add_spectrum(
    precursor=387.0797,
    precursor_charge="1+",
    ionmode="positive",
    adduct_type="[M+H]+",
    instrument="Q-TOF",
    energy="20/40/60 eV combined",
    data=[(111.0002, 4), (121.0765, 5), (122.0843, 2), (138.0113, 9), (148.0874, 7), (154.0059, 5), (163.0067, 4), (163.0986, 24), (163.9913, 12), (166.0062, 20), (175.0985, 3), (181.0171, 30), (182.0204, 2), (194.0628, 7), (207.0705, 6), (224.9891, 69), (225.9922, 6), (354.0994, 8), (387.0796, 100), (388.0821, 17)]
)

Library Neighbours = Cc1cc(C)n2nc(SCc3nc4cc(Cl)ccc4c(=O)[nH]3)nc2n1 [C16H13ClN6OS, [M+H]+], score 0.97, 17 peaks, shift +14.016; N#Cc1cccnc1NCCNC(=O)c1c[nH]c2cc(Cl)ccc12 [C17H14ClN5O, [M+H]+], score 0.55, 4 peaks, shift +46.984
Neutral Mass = 386.0717
Candidate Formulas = C10H14F4N8S2 (+1.4 ppm), C17H15ClN6OS (+2.0 ppm), C17H17F3N2OS2 (-2.6 ppm), C12H15N6O7P (-4.0 ppm), C14H16Cl2F4N4 (+9.3 ppm); 199 CHNOPSFCl formulas within 10 ppm
Formula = C17H15ClN6OS
Smiles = Cc1nc2nc(SCc3nc4ccc(Cl)cc4c(=O)[nH]3)nn2c(C)c1C
